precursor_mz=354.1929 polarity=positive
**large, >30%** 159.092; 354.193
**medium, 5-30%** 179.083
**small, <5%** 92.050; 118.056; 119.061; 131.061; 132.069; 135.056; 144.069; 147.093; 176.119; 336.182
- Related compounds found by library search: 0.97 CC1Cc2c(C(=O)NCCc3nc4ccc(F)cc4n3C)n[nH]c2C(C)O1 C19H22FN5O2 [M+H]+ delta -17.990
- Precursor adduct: [M+H]+
- So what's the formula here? C19H23N5O2
- What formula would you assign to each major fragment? 179.083 C9H11N2O2+; 159.092 C10H11N2+; 147.093 C9H11N2+; 135.056 C7H7N2O+; 131.061 C8H7N2+
- Propose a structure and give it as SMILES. CC1Cc2c(C(=O)NCCc3nc4ccccc4n3C)n[nH]c2C(C)O1
- Which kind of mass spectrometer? Bruker timsTOF Pro 2
- Which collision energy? 20/40/60 eV combined
- Collision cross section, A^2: 190.3
